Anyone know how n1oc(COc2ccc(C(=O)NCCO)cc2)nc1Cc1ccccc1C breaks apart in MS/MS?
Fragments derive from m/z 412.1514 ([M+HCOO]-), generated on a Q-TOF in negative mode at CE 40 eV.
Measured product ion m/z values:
[92.0264, 5 / 93.0345, 18 C6H5O- / 118.0298, 5 C7H4NO- / 120.0211, 19 / 148.0407, 38 C8H6NO2- / 149.0478, 26 C8H7NO2- / 180.0666, 100 C9H10NO3- / 262.0826, 6 C12H12N3O4-]
